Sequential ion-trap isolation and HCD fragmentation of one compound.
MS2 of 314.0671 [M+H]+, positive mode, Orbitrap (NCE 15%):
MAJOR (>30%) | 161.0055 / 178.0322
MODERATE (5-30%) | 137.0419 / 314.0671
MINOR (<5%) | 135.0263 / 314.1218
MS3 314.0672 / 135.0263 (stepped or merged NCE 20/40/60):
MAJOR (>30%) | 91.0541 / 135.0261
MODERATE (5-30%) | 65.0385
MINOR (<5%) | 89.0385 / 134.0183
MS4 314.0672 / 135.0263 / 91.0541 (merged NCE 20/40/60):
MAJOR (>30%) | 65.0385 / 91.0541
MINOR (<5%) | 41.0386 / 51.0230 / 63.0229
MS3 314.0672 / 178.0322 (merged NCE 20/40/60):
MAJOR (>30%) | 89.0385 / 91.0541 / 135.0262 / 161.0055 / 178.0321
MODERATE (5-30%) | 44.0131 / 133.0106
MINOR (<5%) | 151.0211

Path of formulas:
C17H16NOS2+, minus C9H9NOS gives C8H7S+, minus CS gives C7H7+
C17H16NOS2+, minus C8H8S gives C9H8NOS+
What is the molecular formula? C17H15NOS2. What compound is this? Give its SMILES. O=C(NCC1(c2ccsc2)CC1)c1cc2ccccc2s1.
